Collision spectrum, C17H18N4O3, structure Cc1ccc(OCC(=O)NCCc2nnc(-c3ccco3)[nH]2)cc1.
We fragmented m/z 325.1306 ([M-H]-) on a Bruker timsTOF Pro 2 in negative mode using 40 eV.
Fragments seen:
177.0784   1.00 [C8H9N4O-]
148.0524   0.23 [C7H6N3O-]
107.0499   0.13 [C7H7O-]
160.0515   0.12 [C8H6N3O-]
147.0444   0.10 [C9H7O2-]
120.0577   0.09 [C6H6N3-]
149.0819   0.08 [C7H9N4-]
162.0655   0.03 [C8H8N3O-]
